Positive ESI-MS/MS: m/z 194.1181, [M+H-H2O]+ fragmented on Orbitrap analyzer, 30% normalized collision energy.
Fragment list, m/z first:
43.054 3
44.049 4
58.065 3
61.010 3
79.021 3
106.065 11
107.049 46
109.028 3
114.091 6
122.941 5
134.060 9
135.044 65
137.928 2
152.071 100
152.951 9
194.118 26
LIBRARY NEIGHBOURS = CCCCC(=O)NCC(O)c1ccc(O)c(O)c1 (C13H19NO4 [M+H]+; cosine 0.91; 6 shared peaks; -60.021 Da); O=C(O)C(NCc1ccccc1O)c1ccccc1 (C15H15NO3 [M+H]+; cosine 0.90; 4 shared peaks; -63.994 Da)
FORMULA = C11H17NO3
PRECURSOR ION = C11H16NO2+
FRAGMENTS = 152.071 C8H10NO2+; 135.044 C8H7O2+; 134.060 C8H8NO+; 107.049 C7H7O+; 106.065 C7H8N+
CLASS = Phenols / Benzenediols
NAME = Isoproterenol
SMILES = Oc1cc(C(O)CNC(C)C)ccc1O
